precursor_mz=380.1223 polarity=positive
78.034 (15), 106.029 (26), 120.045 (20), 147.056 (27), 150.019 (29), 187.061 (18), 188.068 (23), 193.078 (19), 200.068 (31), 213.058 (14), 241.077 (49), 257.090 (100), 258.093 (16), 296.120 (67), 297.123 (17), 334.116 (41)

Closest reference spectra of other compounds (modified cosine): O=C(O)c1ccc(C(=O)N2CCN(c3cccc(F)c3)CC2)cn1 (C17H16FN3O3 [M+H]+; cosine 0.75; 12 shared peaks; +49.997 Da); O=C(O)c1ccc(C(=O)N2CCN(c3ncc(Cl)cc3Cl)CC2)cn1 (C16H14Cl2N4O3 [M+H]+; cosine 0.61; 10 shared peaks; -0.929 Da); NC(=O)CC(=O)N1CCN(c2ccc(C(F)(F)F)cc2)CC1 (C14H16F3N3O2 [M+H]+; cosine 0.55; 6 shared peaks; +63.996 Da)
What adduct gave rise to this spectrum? [M+H]+
Elemental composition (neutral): C18H16F3N3O3
What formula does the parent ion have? C18H17F3N3O3+
Name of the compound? 5-{4-[4-(trifluoromethyl)phenyl]piperazine-1-carbonyl}pyridine-2-carboxylic acid
What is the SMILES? O=C(O)c1ccc(C(=O)N2CCN(c3ccc(C(F)(F)F)cc3)CC2)cn1
MS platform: Bruker timsTOF Pro 2
Collision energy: 40 eV
CCS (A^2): 177.7
